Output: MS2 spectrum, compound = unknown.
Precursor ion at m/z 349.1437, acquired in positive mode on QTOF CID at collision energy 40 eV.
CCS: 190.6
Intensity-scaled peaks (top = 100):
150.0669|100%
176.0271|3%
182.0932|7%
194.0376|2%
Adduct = [M+H]+
Formula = C17H21ClN4O2
Smiles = COCCc1cc(NC(=O)N2CCc3cc(Cl)ccc3C2)n(C)n1
